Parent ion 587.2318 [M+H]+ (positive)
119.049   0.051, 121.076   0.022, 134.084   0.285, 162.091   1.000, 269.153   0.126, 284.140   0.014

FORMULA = C32H34N4O5S
FRAGMENTS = 162.091 C10H12NO+, 134.084 C8H10N2+, 119.049 C8H7O+
SMILES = COc1ccc(-c2cccc(C(=O)N(C)C)c2)cc1S(=O)(=O)Nc1cccc(NCCNC(=O)c2cccc(C)c2)c1
NAME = Orexin 2 Receptor Agonist
INSTRUMENT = Orbitrap ID-X
COLLISION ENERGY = NCE 30
